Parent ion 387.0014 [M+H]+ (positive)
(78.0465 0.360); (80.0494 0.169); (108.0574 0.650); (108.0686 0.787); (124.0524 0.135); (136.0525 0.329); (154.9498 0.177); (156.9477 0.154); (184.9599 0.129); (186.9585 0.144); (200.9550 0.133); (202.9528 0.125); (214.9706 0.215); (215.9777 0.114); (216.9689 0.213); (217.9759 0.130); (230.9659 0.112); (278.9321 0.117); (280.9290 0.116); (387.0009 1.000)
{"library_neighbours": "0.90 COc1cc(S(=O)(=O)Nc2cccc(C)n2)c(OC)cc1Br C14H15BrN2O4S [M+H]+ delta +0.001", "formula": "C14H15BrN2O4S", "precursor_ion": "C14H16BrN2O4S+", "smiles": "COc1cc(S(=O)(=O)Nc2ncccc2C)c(OC)cc1Br", "instrument": "Bruker timsTOF Pro 2", "collision_energy": "20/40/60 eV combined", "ccs": "177.1"}
